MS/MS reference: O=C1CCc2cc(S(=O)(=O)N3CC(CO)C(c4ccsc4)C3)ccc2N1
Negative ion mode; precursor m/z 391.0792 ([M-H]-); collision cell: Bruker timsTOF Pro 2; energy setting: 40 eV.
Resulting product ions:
over 30%: m/z 145.0535 [C9H7NO-]; 161.0519; 225.0342 [C9H9N2O3S-]
5 to 30%: m/z 209.0151 [C9H7NO3S-]; 210.0232 [C9H8NO3S-]; 237.0335 [C10H9N2O3S-]
up to 5%: m/z 391.0797 [C18H19N2O4S2-]
